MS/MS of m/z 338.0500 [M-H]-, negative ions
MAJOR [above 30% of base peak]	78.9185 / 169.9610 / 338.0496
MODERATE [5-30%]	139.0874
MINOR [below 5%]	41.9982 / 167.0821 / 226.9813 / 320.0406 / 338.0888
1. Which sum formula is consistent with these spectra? C14H18BrN3O2
2. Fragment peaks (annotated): 169.9610 C6H5BrN-, 139.0874 C7H11N2O-, 78.9185 Br-
3. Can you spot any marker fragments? 78.9185 = bromide, 41.9982 = cyanate
4. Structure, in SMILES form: NC(=O)C1CCN(CC(=O)Nc2ccc(Br)cc2)CC1
5. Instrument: Orbitrap ID-X
6. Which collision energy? stepped or merged NCE 20/45/60
